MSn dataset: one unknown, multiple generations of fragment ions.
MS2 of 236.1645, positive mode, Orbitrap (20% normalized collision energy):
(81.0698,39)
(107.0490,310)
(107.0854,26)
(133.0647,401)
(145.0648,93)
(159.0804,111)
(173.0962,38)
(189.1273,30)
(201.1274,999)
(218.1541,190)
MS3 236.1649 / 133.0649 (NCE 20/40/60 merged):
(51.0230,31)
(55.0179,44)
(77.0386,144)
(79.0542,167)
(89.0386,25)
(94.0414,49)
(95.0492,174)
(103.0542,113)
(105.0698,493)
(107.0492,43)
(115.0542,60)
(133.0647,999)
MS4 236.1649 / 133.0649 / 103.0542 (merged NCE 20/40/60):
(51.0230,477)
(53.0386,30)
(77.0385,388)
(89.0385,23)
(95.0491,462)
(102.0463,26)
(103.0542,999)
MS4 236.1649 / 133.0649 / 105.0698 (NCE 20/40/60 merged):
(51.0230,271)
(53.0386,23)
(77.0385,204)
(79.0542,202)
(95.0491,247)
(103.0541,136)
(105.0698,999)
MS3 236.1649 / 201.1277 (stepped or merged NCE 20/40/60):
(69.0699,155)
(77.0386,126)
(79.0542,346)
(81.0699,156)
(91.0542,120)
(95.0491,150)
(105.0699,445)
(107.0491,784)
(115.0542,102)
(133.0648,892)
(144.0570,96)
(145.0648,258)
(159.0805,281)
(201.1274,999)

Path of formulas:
C14H22NO2+, minus C5H13NO gives C9H9O+, minus CH2O gives C8H7+
C14H22NO2+, minus C5H13NO gives C9H9O+, minus CO gives C8H9+
C14H22NO2+, minus H5NO gives C14H17O+
Adduct: [M+H]+
Formula: C14H21NO2
Class: Organic oxygen compounds > Organooxygen compounds > Alcohols and polyols
Smiles: NCC(c1ccc(O)cc1)C1(O)CCCCC1
